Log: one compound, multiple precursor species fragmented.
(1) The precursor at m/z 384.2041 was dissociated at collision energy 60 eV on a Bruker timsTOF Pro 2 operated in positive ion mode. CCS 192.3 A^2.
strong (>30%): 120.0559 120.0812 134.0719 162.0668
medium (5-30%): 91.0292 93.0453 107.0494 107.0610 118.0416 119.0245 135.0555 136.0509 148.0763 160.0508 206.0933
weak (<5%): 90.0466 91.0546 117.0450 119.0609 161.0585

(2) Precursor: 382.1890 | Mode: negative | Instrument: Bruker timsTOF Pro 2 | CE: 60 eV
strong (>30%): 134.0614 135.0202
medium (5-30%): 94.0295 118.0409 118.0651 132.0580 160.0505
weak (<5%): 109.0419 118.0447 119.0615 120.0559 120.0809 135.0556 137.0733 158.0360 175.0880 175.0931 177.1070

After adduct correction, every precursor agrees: 383.1968 from 384.2041 as [M+H]+; 383.1963 from 382.1890 as [M-H]-.
1. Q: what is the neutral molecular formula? C20H25N5O3
2. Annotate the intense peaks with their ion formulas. from the [M-H]- precursor, 160.0505 C8H6N3O-, 134.0614 C8H8NO-, 132.0580 C7H6N3-, 118.0651 C8H8N-, 118.0409 C6H4N3-
3. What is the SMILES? C1COCCN1c1ncccc1NC(=O)N(C)Cc1ccc(C(=O)NC)cc1
